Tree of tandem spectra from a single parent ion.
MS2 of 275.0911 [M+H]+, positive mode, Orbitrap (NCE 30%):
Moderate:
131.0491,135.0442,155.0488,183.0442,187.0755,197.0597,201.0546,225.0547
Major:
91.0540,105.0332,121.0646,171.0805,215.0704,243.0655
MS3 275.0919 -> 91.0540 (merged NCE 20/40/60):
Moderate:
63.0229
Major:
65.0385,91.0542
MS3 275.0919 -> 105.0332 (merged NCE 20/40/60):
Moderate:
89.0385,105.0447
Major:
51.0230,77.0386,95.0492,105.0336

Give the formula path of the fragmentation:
C15H15O5+ -(C8H8O5)-> C7H7+
C15H15O5+ -(C8H10O4)-> C7H5O+
Formula: C15H14O5
Class: Organoheterocyclic compounds > Dihydrofurans > Furanones
Smiles: COC1=CC(=O)OC1=C(OC)C1OC1c1ccccc1
